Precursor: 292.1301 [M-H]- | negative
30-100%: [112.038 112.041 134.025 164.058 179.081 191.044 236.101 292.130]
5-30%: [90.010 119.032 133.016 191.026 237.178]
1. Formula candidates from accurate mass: C14H19N3O4 (-0.6 ppm), C7H16F5N7 (-4.6 ppm), C12H24NO5P (-6.3 ppm), C10H15N9O2 (+8.5 ppm), C17H21ClFN (+9.3 ppm); 21 CHNOPSFCl formulas within 10 ppm
2. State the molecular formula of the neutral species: C14H19N3O4
3. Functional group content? amide; methoxy; benzene ring
4. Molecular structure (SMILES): CCC(=O)NCC(=O)Nc1cc(C(=O)NC)ccc1OC
5. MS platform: Bruker timsTOF Pro 2
6. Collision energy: stepped 20/40/60 eV
7. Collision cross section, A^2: 191.9
